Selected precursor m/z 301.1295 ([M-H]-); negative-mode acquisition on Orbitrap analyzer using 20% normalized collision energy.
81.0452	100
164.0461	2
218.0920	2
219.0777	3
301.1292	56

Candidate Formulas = C11H22F3N2O2P (-1.1 ppm), C8H23FN6OS2 (+3.0 ppm), C15H18N4O3 (-3.7 ppm), C8H23N4O6P (+4.2 ppm); 18 CHNOPSFCl formulas within 5 ppm
Formula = C15H18N4O3
Fragments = 81.0452 C4H5N2-
Smiles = c1c(C)nc(N)n(CC(=O)NCc2ccccc2OC)c1=O
Name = 2-(2-AMINO-4-METHYL-6-OXO-1,6-DIHYDROPYRIMIDIN-1-YL)-N-[(2-METHOXYPHENYL)METHYL]ACETAMIDE
